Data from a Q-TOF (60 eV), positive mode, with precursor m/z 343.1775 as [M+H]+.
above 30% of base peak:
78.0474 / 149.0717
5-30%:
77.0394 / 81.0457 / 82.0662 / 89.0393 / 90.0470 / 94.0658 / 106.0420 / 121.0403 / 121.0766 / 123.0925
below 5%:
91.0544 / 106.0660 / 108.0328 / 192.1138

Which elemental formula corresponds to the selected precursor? C18H23N4O3+. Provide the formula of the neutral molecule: C18H22N4O3. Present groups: amide, nitro, benzene ring, pyrazole. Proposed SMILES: CC(C)N(Cc1ccc([N+](=O)[O-])cc1)C(=O)c1cnn2c1CCCC2.
